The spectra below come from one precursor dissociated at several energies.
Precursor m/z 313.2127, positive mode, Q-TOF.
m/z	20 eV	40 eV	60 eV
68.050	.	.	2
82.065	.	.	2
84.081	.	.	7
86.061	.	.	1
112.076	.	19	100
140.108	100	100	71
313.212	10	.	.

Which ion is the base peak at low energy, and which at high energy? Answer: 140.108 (C8H14NO+) and 112.076 (C6H10NO+), respectively.
Which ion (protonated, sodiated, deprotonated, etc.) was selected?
[M+H]+
Peak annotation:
140.108 C8H14NO+; 112.076 C6H10NO+
What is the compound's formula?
C16H28N2O4
Which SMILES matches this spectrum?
O=C(N1CCCC(OCCO)C1)C1(N2CCOCC2)CCC1
